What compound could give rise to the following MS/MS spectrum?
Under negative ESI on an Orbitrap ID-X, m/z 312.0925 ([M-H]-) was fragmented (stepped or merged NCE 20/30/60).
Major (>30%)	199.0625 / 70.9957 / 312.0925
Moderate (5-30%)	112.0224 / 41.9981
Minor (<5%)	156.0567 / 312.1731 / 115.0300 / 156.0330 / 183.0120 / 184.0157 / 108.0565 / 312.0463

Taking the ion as [M-H]-, the neutral mass is 312.0925 + 1.0073 = 313.0998 Da.
Within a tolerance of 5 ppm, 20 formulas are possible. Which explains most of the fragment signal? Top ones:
C15H15N5OS +0.1 ppm, 98%
C7H16F5N5OS +0.7 ppm, 87%
C11H20FNO6S +0.8 ppm, 93%
C7H17ClFN9S -0.8 ppm, 93%
C12H16FN5O2S -3.5 ppm, 98%
Rather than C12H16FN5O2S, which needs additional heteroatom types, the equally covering C15H15N5OS is selected (+0.1 ppm, RDBE 11).
Assign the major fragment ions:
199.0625 C10H7N4O-, loss of C5H7NS
156.0567 C9H6N3-, loss of C6H8N2OS
112.0224 C5H6NS-, loss of C10H8N4O
41.9981 CNO-, loss of C14H14N4S; cyanate
Structural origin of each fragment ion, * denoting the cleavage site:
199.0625 *C(=O)Nc1cccc(-c2n[nH]c(C)n2)c1
156.0567 *c1cccc(-c2n[nH]c(C)n2)c1
112.0224 *c1sc(C)nc1C
Hence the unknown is Cc1nc(-c2cccc(NC(=O)c3sc(C)nc3C)c2)n[nH]1, corresponding to C15H15N5OS.
